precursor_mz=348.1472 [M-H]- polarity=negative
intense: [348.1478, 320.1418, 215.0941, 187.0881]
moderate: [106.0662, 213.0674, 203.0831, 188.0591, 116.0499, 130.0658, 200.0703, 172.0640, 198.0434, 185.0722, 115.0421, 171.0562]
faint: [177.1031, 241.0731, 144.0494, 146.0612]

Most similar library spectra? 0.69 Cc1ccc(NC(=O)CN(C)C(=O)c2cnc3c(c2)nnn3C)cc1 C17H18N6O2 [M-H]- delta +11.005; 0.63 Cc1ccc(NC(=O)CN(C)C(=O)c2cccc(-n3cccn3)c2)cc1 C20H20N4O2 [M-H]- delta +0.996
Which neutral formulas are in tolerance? C19H19N5O2 (+1.7 ppm), C13H27ClF3N3S (-6.2 ppm), C12H24FN7S2 (+7.5 ppm); 55 CHNOPSFCl formulas within 10 ppm
What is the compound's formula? C19H19N5O2
Mass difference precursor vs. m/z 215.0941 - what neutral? C8H7NO
Structural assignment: Cc1ccc(NC(=O)CN(C)C(=O)c2cccc(-n3ccnn3)c2)cc1
State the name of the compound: 2-{N-methyl-1-[3-(1H-1,2,3-triazol-1-yl)phenyl]formamido}-N-(4-methylphenyl)acetamide
Instrument: Bruker timsTOF Pro 2
CE: 20/40/60 eV combined
Collision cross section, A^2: 183.8
